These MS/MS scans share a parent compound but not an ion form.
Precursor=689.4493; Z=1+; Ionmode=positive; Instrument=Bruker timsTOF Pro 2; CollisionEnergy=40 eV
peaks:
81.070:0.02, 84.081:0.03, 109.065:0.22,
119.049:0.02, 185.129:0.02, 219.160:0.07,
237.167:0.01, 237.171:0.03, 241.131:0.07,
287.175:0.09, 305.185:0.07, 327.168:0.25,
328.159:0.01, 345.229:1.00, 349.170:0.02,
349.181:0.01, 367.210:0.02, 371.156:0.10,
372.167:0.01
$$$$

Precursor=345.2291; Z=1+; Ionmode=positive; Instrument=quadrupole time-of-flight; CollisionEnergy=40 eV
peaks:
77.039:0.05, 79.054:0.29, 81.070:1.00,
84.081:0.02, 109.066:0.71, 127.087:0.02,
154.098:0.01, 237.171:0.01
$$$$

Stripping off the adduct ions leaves 344.2210 from 689.4493 as [2M+H]+; 344.2218 from 345.2291 as [M+H]+.
- Molecular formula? C19H28N4O2
- Key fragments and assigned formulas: from the [2M+H]+ precursor, 345.229 C19H29N4O2+; 219.160 C12H19N4+; 109.065 C7H9O+
- What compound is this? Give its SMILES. CCn1cc(CC(=O)NC2CCN(C(=O)C34CCCC3C4)CC2)cn1
